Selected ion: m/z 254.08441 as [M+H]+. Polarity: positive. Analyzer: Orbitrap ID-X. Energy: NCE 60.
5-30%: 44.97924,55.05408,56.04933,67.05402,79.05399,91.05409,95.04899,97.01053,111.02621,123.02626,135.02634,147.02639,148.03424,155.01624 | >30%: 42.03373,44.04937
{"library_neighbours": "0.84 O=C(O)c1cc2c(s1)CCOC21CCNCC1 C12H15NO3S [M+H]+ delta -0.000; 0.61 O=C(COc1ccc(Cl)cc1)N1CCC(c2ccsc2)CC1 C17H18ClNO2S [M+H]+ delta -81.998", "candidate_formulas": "C12H15NO3S (-0.5 ppm), C10H9F2N5O (-1.5 ppm), C7H16ClN5OS (+2.9 ppm), C13H8FN5 (+3.0 ppm), C9H13F2NO5 (+3.8 ppm); 8 CHNOPSFCl formulas within 5 ppm", "formula": "C12H15NO3S", "fragments": "148.03424 C9H8S+; 135.02634 C8H7S+; 123.02626 C7H7S+; 44.04937 C2H6N+; 42.03373 C2H4N+", "smiles": "O=C(O)c1cc2c(s1)C1(CCNCC1)OCC2"}
